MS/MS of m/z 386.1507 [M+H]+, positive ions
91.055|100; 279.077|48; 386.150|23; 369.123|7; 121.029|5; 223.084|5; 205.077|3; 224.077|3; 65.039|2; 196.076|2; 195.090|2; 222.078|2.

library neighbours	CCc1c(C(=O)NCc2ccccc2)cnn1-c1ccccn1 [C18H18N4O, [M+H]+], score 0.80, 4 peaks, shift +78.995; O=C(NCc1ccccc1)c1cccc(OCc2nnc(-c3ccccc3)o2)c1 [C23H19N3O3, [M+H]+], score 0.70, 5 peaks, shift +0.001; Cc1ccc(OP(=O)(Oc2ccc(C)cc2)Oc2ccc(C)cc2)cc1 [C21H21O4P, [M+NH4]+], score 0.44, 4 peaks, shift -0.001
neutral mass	385.1426
formula	C23H19N3O3
fragments	369.123 C23H17N2O3+, 279.077 C16H11N2O3+, 91.055 C7H7+
neutral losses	H3N (ammonia) to 369.123
diagnostic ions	91.055 = benzyl/tropylium
rdbe	16
smiles	N#Cc1ccccc1NC(=O)COc1cccc(C(=O)NCc2ccccc2)c1
instrument	Bruker timsTOF Pro 2
collision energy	stepped 20/40/60 eV
ccs	196.4
